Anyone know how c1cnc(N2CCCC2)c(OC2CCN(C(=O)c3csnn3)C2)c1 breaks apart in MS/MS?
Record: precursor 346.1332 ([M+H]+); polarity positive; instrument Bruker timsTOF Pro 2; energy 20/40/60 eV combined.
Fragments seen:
strong (>30%): 165.103 346.134 123.056 163.087 154.033
medium (5-30%): 318.128 126.037 112.022 82.029 68.050 70.065 78.034 84.974 86.990
weak (<5%): 111.056 93.056 94.065 258.160 135.056 121.041
